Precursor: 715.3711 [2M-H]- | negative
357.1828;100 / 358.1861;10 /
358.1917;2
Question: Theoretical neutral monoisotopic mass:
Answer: 358.1893
Question: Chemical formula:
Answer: C20H26N2O4
Question: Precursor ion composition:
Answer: C40H51N4O8-
Question: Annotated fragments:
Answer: 357.1828 C20H25N2O4-
Question: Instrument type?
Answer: Bruker timsTOF Pro 2
Question: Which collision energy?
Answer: 20 eV
Question: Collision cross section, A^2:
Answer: 260.0
